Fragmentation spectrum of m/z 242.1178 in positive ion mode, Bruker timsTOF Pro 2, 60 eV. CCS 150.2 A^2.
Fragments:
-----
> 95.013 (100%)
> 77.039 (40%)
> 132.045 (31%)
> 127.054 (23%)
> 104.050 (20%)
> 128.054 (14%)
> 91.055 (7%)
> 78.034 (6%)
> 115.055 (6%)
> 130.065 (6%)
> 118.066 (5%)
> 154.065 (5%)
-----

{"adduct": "[M+H]+", "formula": "C15H15NO2", "smiles": "O=C(c1ccco1)N1CCCCc2ccccc21"}
